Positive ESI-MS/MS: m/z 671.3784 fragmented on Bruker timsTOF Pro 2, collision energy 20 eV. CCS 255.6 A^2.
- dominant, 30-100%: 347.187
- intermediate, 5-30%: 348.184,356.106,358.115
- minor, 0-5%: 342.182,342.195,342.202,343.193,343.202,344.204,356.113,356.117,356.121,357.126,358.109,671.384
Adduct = [2M+Na]+
Neutral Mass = 324.1950
Formula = C19H24N4O
